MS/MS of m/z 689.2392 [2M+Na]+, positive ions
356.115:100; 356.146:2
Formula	C15H19N5O2S
Fragments	356.115 C15H19N5NaO2S+
Instrument	Bruker timsTOF Pro 2
Collision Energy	20 eV
Ccs	241.4
